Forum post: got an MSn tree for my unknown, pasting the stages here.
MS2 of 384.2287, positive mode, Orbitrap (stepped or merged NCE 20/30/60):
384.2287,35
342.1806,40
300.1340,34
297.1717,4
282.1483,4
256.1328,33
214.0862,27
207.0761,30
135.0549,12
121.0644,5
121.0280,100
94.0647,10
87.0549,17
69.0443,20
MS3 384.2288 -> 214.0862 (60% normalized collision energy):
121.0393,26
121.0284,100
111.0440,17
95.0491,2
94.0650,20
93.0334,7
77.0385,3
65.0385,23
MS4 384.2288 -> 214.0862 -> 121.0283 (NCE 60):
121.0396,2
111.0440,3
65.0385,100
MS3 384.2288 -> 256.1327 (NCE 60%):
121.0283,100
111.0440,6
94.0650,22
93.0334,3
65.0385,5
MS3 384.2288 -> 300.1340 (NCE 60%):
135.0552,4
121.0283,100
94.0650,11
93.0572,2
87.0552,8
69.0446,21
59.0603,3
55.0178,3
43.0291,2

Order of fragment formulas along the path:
C22H30N3O3+ -(C6H12N2O)-> C16H18NO2+
C22H30N3O3+ -(C6H12)-> C16H18N3O3+
adduct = [M+H]+
formula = C22H29N3O3
smiles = CC(Oc1ccc(C(=O)Nc2c(C(C)C)cccc2C(C)C)cc1)C(=O)NN
